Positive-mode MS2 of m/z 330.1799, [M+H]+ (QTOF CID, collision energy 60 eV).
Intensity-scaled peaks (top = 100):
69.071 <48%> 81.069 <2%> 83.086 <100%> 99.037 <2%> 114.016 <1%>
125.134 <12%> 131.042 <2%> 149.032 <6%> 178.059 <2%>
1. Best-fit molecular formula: C16H22F3N3O
2. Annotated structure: CC1CCC(C)(C(=O)NCc2nccc(C(F)(F)F)n2)C1(C)C
